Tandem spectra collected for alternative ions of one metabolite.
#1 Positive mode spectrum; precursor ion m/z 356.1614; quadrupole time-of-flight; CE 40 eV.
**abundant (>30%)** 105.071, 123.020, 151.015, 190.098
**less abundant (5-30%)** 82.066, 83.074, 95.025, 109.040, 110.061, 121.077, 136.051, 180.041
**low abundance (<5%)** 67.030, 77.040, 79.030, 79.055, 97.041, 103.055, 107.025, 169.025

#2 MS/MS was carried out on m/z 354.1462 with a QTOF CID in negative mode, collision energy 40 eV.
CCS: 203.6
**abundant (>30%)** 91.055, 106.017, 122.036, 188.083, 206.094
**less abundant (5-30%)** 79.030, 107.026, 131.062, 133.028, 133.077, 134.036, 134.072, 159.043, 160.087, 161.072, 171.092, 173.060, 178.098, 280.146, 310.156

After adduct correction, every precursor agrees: 355.1541 from 356.1614 as [M+H]+, 355.1535 from 354.1462 as [M-H]-.
{"formula": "C19H21N3O4", "fragments": "from the [M-H]- precursor, 206.094 C10H12N3O2-, 188.083 C10H10N3O-, 122.036 C5H4N3O-, 106.017 C5H2N2O-, 91.055 C7H7-", "smiles": "O=C(O)c1cnc(C(=O)N2CCC(OCCc3ccccc3)CC2)cn1"}
